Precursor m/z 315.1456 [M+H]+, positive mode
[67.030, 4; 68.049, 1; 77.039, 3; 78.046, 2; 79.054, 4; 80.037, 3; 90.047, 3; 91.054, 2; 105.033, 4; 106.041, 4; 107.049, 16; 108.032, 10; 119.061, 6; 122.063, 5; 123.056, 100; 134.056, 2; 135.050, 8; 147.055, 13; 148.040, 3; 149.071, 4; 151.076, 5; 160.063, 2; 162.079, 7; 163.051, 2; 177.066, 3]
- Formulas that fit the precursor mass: C16H18N4O3 (+1.4 ppm), C10H19N8O2P (+4.7 ppm), C16H21ClF2N2 (+7.0 ppm); 41 CHNOPSFCl formulas within 10 ppm
- So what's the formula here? C16H18N4O3
- Fragment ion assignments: 162.079 C9H10N2O+, 151.076 C9H11O2+, 107.049 C7H7O+
- Characteristic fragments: 107.049 = hydroxybenzyl, 91.054 = benzyl/tropylium, 77.039 = phenyl
- Connectivity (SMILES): COc1ccc(Cc2noc(-c3cc(CC)[nH]n3)n2)cc1OC
- Which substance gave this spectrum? 3-[(3,4-dimethoxyphenyl)methyl]-5-(5-ethyl-1H-pyrazol-3-yl)-1,2,4-oxadiazole
- Instrument: Bruker timsTOF Pro 2
- CE: 60 eV
- Collision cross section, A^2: 178.2
